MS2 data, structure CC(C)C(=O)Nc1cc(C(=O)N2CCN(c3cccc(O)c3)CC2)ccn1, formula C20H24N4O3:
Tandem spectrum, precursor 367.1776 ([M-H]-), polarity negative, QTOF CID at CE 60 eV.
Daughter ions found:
**medium (5–30 %)** 93.035 [C6H5O-], 107.051 [C7H7O-], 108.046 [C6H6NO-], 134.024 [C7H4NO2-], 162.068 [C8H8N3O-], 228.078 [C12H10N3O2-]
**strong (> 30 %)** 93.046 [C5H5N2-], 134.061 [C8H8NO-]
